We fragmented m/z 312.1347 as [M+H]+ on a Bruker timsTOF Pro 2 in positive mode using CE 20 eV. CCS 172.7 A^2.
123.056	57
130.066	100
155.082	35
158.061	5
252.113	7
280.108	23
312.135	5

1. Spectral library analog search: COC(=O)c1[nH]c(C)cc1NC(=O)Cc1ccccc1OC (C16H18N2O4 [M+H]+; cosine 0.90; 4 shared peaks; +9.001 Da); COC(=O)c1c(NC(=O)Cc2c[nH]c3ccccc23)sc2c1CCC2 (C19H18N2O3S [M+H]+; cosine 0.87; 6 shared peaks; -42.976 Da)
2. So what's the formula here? C17H17N3O3
3. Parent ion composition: C17H18N3O3+
4. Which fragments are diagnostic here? 130.066 = indolylmethyl (quinolinium)
5. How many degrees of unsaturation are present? 11
6. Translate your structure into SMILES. COC(=O)c1[nH]c(C)cc1NC(=O)Cc1c[nH]c2ccccc12
7. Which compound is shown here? methyl 3-[2-(1H-indol-3-yl)acetamido]-5-methyl-1H-pyrrole-2-carboxylate
